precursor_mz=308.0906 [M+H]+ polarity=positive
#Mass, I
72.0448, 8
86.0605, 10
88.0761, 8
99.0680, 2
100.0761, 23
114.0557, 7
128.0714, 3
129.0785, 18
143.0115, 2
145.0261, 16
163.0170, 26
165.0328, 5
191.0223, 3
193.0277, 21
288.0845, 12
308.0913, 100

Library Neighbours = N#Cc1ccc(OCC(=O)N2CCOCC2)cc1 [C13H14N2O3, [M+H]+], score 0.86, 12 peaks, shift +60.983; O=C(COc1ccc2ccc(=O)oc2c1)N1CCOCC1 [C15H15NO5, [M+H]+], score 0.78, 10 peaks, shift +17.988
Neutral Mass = 307.0832
Formula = C13H13F4NO3
Diagnostic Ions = 100.0761 = methylene-morpholinium
Rdbe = 6
Groups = amide; benzene ring; morpholine; trifluoromethyl; aryl fluoride
Smiles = O=C(COc1ccc(F)c(C(F)(F)F)c1)N1CCOCC1
Instrument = Bruker timsTOF Pro 2
Collision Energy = stepped 20/40/60 eV
Ccs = 168.4
